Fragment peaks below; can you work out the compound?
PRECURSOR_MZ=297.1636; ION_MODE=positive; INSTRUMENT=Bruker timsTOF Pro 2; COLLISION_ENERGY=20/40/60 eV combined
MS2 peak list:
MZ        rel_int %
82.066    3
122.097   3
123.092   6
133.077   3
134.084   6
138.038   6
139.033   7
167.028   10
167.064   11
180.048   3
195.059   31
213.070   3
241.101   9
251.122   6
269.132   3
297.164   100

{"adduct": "[M+H]+", "formula": "C15H24N2O2S", "name": "ethyl 2-[1-(butan-2-yl)piperidin-4-yl]-1,3-thiazole-4-carboxylate", "smiles": "CCOC(=O)c1csc(C2CCN(C(C)CC)CC2)n1"}
